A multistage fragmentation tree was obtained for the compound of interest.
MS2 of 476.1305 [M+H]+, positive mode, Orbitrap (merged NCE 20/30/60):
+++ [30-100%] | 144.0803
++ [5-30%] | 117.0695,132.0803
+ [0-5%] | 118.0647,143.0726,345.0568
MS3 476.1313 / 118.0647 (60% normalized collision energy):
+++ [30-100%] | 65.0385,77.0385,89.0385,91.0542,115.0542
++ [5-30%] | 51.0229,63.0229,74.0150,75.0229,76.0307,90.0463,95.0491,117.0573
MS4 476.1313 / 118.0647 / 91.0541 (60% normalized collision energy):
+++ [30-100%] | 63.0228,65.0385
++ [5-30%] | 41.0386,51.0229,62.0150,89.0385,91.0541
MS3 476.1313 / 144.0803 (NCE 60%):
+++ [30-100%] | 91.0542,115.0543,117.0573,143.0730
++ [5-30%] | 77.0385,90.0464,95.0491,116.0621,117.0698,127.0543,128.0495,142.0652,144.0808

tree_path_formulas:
C22H26N3O5S2+, minus C14H18N2O5S2 gives C8H8N+, minus CHN gives C7H7+
C22H26N3O5S2+, minus C12H16N2O5S2 gives C10H10N+
formula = C22H25N3O5S2
smiles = CC(=O)Nc1ccc(S(=O)(=O)C2CS(=O)(=O)CC2NCCc2c[nH]c3ccccc23)cc1
